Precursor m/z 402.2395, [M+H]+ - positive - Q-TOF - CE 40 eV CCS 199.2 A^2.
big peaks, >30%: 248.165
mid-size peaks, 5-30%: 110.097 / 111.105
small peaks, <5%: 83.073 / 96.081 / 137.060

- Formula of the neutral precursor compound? C22H31N3O4
- Enter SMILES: CCOc1ccccc1OCCN1CCCCC1c1nnc(C2CCOCC2)o1
- Which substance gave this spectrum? 1-[2-(2-ethoxyphenoxy)ethyl]-2-[5-(oxan-4-yl)-1,3,4-oxadiazol-2-yl]piperidine
